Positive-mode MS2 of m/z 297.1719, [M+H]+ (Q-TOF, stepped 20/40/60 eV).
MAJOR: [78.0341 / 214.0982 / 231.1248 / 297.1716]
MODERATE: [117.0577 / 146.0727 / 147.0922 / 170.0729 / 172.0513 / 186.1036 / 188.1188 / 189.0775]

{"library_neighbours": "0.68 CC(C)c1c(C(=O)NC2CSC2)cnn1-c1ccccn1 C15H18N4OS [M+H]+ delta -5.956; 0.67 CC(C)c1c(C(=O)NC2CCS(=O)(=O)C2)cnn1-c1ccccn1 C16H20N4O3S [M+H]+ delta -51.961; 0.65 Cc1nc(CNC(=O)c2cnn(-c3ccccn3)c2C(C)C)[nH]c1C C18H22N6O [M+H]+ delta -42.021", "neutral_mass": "296.1637", "formula": "C17H20N4O", "smiles": "CC(C)c1c(C(=O)NC2CC=CC2)cnn1-c1ccccn1"}
